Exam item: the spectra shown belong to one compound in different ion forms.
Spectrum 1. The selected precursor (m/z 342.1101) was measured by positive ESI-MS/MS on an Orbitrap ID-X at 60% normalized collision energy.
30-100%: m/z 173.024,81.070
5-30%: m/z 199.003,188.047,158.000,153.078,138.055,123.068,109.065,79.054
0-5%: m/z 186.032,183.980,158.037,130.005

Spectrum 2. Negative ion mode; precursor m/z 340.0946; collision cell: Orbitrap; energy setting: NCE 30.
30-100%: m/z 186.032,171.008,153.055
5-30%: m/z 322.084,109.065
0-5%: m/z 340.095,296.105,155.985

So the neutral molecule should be 341.1028 from 342.1101 as [M+H]+; 341.1019 from 340.0946 as [M-H]-.
1. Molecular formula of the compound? C16H20ClNO5
2. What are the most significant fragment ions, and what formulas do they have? from the [M+H]+ precursor, 188.047 C8H11ClNO2+, 173.024 C10H5O3+, 109.065 C7H9O+, 81.070 C6H9+, 79.054 C6H7+
3. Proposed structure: c1(OC)cc(NC(=O)C2CCCCC2C(=O)O)c(OC)cc1Cl
4. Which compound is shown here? 2-[(4-chloro-2,5-dimethoxyphenyl)carbamoyl]cyclohexanecarboxylic acid
